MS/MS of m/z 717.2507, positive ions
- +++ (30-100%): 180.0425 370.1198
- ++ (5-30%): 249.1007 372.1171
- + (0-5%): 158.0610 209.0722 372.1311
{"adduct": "[2M+Na]+", "formula": "C17H21N3O3S", "smiles": "O=c1[nH]c2ccccc2cc1CN1CCC(S(=O)(=O)NC2CC2)C1", "instrument": "Bruker timsTOF Pro 2", "collision_energy": "60 eV", "ccs": "256.2"}
